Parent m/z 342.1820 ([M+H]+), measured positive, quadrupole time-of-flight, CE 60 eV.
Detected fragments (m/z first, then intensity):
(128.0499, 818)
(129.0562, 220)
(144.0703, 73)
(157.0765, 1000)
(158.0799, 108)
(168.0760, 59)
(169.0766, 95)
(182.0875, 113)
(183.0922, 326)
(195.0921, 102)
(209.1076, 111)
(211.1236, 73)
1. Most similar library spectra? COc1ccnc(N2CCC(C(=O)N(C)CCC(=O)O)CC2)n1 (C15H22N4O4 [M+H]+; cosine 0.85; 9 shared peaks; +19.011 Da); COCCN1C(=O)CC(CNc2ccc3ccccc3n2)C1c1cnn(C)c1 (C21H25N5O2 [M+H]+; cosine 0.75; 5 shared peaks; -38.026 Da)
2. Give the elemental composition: C19H23N3O3
3. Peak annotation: 209.1076 C14H13N2+, 195.0921 C13H11N2+, 183.0922 C12H11N2+, 157.0765 C10H9N2+, 128.0499 C9H6N+
4. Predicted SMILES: CCOC(=O)CNC(=O)C1CCN(c2ccc3ccccc3n2)CC1
